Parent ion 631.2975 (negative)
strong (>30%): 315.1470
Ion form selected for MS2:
[2M-H]-
Formula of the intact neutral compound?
C16H20N4O3
Instrument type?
Bruker timsTOF Pro 2
CE:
stepped 20/40/60 eV
CCS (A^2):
243.3
